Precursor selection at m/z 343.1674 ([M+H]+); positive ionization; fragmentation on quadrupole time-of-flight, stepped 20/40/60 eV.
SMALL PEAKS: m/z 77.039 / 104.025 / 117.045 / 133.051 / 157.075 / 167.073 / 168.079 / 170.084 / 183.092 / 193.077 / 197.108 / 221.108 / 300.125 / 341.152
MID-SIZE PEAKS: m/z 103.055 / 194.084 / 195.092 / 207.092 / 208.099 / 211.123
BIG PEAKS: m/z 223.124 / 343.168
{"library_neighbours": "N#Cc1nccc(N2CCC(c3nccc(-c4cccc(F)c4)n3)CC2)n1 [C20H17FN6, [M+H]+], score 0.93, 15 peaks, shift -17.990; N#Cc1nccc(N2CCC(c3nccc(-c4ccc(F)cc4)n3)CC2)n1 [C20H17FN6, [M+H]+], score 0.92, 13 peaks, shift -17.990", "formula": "C20H18N6", "groups": "nitrile, benzene ring, piperidine, pyrimidine", "smiles": "N#Cc1nccc(N2CCC(c3nccc(-c4ccccc4)n3)CC2)n1", "name": "4-[4-(4-phenylpyrimidin-2-yl)piperidin-1-yl]pyrimidine-2-carbonitrile"}
